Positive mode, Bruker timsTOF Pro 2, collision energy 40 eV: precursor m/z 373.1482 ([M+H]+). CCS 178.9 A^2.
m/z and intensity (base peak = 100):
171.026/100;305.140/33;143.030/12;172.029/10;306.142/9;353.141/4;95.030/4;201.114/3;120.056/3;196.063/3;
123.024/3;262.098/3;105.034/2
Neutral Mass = 372.1398
Precursor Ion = C19H19F2N4O2+
Fragments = 353.141 C19H18FN4O2+, 305.140 C18H17N4O+, 171.026 C8H5F2O2+, 143.030 C7H5F2O+, 95.030 C6H4F+
Neutral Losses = FH (hydrogen fluoride) to 353.141
Formula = C19H18F2N4O2
Rdbe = 12
Groups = amide; benzene ring; pyridine; piperidine
Smiles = O=C(c1cccc(OC(F)F)c1)N1CCC(c2nnc3ccccn23)CC1
